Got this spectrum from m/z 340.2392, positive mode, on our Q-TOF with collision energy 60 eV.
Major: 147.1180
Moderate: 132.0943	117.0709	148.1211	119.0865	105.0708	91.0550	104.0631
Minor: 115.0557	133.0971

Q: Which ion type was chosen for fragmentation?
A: [M+H]+
Q: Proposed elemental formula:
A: C21H29N3O
Q: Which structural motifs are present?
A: tertiary amine, benzene ring, pyrrolidine
Q: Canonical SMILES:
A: CCc1nnc(C23CCC2CCN3Cc2cccc(C(C)(C)C)c2)o1
